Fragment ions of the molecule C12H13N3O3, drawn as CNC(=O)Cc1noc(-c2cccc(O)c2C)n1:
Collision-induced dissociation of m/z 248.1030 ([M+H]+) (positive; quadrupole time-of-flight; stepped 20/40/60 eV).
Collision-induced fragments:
* 77.039[22]
* 79.055[10]
* 107.050[23]
* 120.045[5]
* 130.066[22]
* 131.050[15]
* 135.044[100]
* 148.076[9]
* 158.060[4]
* 159.068[16]
* 189.066[13]
* 191.082[15]
* 205.098[5]
* 217.062[8]
* 230.093[45]
* 248.103[30]
